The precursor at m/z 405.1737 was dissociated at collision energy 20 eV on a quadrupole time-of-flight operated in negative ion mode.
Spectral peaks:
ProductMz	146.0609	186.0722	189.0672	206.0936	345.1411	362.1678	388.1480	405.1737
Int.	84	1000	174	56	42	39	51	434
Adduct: [M-H]-
Neutral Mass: 406.1805
Formula: C23H23FN4O2
Fragments: 189.0672 C10H9N2O2-; 186.0722 C12H9FN-; 146.0609 C9H8NO-
Smiles: NC(=O)NC(CC(=O)N1CC=C(c2c[nH]c3cc(F)ccc23)CC1)c1ccccc1
